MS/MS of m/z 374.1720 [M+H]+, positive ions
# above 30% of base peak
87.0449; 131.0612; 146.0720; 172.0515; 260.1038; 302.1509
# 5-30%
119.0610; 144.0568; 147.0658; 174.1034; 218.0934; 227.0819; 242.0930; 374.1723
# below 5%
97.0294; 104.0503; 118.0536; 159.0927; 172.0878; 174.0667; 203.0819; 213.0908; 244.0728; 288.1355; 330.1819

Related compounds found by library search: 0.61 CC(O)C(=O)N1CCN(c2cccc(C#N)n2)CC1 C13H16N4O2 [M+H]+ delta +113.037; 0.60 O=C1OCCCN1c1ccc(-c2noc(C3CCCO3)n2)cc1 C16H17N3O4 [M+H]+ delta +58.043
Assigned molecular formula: C19H23N3O5
What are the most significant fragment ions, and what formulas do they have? 302.1509 C16H20N3O3+, 260.1038 C13H14N3O3+, 172.0515 C9H6N3O+, 146.0720 C8H8N3+, 87.0449 C4H7O2+
SMILES: CC(C)OC1(c2nc(-c3ccc(N4CCCOC4=O)cc3)no2)CCOC1
Which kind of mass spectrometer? Bruker timsTOF Pro 2
Which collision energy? 40 eV
CCS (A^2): 201.7
